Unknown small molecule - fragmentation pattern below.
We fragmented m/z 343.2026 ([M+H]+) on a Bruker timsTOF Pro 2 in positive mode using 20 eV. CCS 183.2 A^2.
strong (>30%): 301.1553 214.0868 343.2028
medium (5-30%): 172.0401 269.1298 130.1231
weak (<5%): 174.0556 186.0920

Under [M+H]+, neutral M equals 343.2026 - 1.0073 = 342.1953 Da.
Mass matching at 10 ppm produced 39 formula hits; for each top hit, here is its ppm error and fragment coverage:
C13H26N8OS +0.9 ppm, 99%
C11H28FN6O3P +2.5 ppm, 99%
C20H26N2O3 +2.9 ppm, 100%
C15H27ClN6O +5.4 ppm, 99%
Candidate C20H26N2O3 preferred (+2.9 ppm, RDBE 9); candidates such as C13H26N8OS achieve the same coverage only with more heteroatom kinds.
Explained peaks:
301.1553 C17H21N2O3+, loss of propene (C3H6)
269.1298 C16H17N2O2+, loss of C4H10O
214.0868 C13H12NO2+, loss of C7H15NO
172.0401 C10H6NO2+, loss of C10H21NO
130.1231 C7H16NO+, loss of C13H11NO2
Structural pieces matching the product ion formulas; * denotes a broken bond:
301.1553 *Oc1nc2ccccc2cc1C(=O)N1CCCC(COC)C1
214.0868 *C(=O)c1cc2ccccc2nc1OCCC
172.0401 *Oc1nc2ccccc2cc1C(*)=O
130.1231 *N1CCCC(COC)C1
Note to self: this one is O=C(c1cc2ccccc2nc1OCCC)N1CCCC(COC)C1, C20H26N2O3.
